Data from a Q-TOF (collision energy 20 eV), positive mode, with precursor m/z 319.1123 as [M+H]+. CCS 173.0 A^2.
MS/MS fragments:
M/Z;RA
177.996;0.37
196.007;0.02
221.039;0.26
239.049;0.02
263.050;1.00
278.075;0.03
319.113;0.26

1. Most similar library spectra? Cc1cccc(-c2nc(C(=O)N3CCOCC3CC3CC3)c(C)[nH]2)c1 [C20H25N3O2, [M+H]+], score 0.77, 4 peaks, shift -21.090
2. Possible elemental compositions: C16H18N2O3S (+3.8 ppm), C11H19ClN6OS (+6.5 ppm), C10H19N6O2PS (+7.0 ppm), C13H16F2N2O5 (+7.2 ppm); 67 CHNOPSFCl formulas within 10 ppm
3. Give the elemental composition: C16H18N2O3S
4. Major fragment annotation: 278.075 C13H14N2O3S+, 263.050 C12H11N2O3S+, 221.039 C10H9N2O2S+, 177.996 C8H4NO2S+
5. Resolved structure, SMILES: O=C(c1csc(-c2ccoc2)n1)N1CCOCC1CC1CC1
